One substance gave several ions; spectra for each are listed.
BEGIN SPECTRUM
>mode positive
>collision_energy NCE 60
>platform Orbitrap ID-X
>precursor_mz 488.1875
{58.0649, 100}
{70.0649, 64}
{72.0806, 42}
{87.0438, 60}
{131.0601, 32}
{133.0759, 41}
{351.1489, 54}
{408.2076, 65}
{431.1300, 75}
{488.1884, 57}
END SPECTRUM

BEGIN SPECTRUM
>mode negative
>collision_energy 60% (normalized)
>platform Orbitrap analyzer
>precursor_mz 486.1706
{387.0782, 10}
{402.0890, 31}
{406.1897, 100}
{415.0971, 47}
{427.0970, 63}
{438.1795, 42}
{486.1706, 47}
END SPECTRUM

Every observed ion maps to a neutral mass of 487.1802 from 488.1875 as [M+H]+, 487.1779 from 486.1706 as [M-H]-.
Molecular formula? C25H25N7O2S. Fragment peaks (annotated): from the [M-H]- precursor, 427.0970 C22H15N6O2S-, 415.0971 C21H15N6O2S-, 406.1897 C25H22N6-, 402.0890 C20H14N6O2S-, 387.0782 C20H13N5O2S-. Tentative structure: CN1CCN(c2ccc3nc(-c4ccc5nc(-c6ccc(S(N)(=O)=O)cc6)[nH]c5c4)[nH]c3c2)CC1. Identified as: 4-(5-(4-Methylpiperazin-1-yl)-1H,1'H-[2,5'-bibenzo[d]imidazol]-2'-yl)benzenesulfonamide.
